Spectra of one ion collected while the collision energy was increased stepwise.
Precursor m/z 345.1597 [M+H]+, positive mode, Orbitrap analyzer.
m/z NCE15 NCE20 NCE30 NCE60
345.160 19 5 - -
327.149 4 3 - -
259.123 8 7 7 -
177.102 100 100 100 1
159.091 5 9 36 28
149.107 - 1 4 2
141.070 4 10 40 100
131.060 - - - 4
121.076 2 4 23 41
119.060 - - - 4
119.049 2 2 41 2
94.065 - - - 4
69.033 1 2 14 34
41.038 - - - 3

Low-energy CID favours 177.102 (C10H13N2O+), whereas high-energy CID favours 141.070 (C11H9+).
Fragments: 177.102 C10H13N2O+, 159.091 C10H11N2+, 141.070 C11H9+, 121.076 C7H9N2+, 69.033 C4H5O+
Formula: C22H20N2O2
Smiles: CC1CN(C(=O)Cc2cccc3ccccc23)c2ccccc2NC1=O
Name: 3-methyl-5-[2-(naphthalen-1-yl)acetyl]-2,3,4,5-tetrahydro-1H-1,5-benzodiazepin-2-one
